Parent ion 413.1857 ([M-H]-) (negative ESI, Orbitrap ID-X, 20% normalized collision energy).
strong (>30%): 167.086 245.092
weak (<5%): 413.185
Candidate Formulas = C16H27ClF4N6 (+1.9 ppm), C18H36ClO6P (-2.0 ppm), C26H26N2O3 (-3.3 ppm); 58 CHNOPSFCl formulas within 5 ppm
Formula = C26H26N2O3
Fragments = 245.092 C13H13N2O3-; 167.086 C13H11-
Smiles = O=C(NCC1CCCO1)c1cccc(NC(=O)C(c2ccccc2)c2ccccc2)c1
Name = 3-[(diphenylacetyl)amino]-N-(tetrahydro-2-furanylmethyl)benzamide
